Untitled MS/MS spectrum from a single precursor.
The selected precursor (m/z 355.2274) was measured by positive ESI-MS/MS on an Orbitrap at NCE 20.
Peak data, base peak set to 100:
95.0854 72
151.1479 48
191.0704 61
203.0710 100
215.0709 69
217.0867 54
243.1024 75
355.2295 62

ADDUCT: [M+H-2H2O]+
FORMULA: C23H34O5
GROUPS: carboxylic acid; alcohol; benzene ring
SMILES: CCCCCC(O)CCC1C(O)CC2Cc3c(cccc3OCC(=O)O)CC21
NAME: Treprostinil
